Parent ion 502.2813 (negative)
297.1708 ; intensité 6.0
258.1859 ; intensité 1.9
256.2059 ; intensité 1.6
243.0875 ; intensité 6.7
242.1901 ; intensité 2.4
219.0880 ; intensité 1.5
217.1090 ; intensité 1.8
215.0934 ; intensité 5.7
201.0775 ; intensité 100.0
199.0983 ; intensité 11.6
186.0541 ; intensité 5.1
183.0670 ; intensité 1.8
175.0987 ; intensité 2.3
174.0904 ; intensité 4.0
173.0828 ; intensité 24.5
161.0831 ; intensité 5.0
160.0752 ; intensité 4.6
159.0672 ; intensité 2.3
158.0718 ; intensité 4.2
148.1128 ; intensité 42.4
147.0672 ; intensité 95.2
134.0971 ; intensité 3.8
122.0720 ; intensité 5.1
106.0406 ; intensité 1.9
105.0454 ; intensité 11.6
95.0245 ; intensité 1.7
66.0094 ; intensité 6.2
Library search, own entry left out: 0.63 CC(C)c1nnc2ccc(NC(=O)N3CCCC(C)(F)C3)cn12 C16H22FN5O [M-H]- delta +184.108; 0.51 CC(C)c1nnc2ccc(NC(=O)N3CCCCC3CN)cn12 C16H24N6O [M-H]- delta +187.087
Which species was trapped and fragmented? [M-H]-
Formulas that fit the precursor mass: C19H43F2N7O2S2 (-0.4 ppm), C25H42FNO8 (-1.7 ppm), C29H37N5O3 (-2.1 ppm), C22H43F2NO9 (-4.0 ppm); 66 CHNOPSFCl formulas within 5 ppm
Molecular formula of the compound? C29H37N5O3
Give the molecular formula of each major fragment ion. 201.0775 C10H9N4O-; 148.1128 C10H14N-; 147.0672 C7H7N4-
Can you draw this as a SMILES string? C1CCC(C2(CCc3cc(CC)nc(CC)c3)CC(O)=C(Cc3nc4nc(C)cc(C)n4n3)C(=O)O2)C1
Which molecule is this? Filibuvir
Instrument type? Orbitrap ID-X
Which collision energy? 60% (normalized)
